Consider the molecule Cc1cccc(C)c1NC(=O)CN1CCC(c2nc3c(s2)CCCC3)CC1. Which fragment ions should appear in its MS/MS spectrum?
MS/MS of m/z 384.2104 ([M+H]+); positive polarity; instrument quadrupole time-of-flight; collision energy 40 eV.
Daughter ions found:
STRONG: 96.0814 [C6H10N+]	192.0848 [C11H14NS+]	235.1268 [C13H19N2S+] | MEDIUM: 140.0536 [C7H10NS+]	237.1245	384.2108 [C22H30N3OS+] | WEAK: 70.0657 [C4H8N+]	120.0817 [C8H10N+]	194.0802	206.1010 [C12H16NS+]
Collision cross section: 196.5
